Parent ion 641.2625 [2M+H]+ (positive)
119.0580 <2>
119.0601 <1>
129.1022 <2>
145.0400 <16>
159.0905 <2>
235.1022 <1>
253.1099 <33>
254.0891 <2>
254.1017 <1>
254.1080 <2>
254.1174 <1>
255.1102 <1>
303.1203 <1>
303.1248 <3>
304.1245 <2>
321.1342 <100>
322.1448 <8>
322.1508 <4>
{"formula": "C18H16N4O2", "smiles": "O=C(Nc1ccc(NC(=O)C2CC2)cc1)c1ccc2[nH]cnc2c1", "instrument": "Bruker timsTOF Pro 2", "collision_energy": "20/40/60 eV combined", "ccs": "247.0"}
